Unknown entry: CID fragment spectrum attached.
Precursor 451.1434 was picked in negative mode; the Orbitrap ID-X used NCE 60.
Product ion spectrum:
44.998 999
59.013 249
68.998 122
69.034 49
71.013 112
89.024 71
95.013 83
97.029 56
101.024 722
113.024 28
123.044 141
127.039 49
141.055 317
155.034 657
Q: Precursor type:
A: [M+HCOO]-
Q: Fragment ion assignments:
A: 155.034 C7H7O4-, 141.055 C7H9O3-, 101.024 C4H5O3-, 59.013 C2H3O2-, 44.998 CHO2-
Q: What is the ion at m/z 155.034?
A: C7H7O4-
Q: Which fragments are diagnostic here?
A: 59.013 = acetate or sugar cross-ring ion
Q: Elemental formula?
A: C17H26O11
Q: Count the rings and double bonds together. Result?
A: 5
Q: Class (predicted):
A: Carbohydrates and carbohydrate conjugates
Q: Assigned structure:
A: COC(=O)C1=COC(OC2OC(CO)C(O)C(O)C2O)C2C(C)OC(O)CC12
Q: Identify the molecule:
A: Morroniside
